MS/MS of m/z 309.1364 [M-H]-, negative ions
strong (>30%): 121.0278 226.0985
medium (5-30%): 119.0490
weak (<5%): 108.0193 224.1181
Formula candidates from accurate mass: C17H18N4O2 (+2.3 ppm), C11H20F2N4O4 (-5.1 ppm), C10H15FN10O (+7.2 ppm), C11H23ClN4O4 (+9.3 ppm); 32 CHNOPSFCl formulas within 10 ppm
Which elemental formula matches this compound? C17H18N4O2
Which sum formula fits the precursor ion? C17H17N4O2-
Annotation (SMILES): Cc1cc(C(=O)Nc2cc(CCc3ccccc3C)n[nH]2)on1
Instrument: Bruker timsTOF Pro 2
CE: 40 eV
Collision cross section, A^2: 184.8
